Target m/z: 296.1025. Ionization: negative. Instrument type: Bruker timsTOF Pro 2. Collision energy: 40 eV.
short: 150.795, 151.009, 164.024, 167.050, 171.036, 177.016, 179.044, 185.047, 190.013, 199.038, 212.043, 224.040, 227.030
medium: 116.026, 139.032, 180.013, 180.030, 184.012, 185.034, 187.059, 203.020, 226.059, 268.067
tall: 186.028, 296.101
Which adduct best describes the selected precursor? [M-H]-
Provide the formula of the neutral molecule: C14H14F3N3O
Give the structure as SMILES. N#Cc1ccc(C(F)(F)F)nc1NC1CCOC1C1CC1
